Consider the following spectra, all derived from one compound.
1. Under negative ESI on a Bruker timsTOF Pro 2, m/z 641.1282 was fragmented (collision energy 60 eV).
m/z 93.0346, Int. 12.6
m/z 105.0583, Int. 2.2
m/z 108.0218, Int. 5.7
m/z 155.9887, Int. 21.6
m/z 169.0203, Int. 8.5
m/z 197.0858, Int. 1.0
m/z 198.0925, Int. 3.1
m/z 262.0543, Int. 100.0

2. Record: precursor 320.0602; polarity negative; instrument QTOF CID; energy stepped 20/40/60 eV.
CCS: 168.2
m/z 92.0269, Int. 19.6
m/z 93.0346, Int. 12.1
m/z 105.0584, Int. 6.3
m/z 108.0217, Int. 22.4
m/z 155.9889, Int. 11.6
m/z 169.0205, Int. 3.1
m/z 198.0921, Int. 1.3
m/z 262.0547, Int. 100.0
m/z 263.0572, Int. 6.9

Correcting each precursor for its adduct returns 321.0677 from 641.1282 as [2M-H]-, 321.0675 from 320.0602 as [M-H]-.
formula	C15H15NO5S
fragments	from the [M-H]- precursor, 262.0547 C13H12NO3S-, 155.9889 C6H4O3S-, 105.0584 C7H7N-, 93.0346 C6H5O-, 92.0269 C6H4O-
smiles	Cc1cccc(NS(=O)(=O)c2ccc(OCC(=O)O)cc2)c1
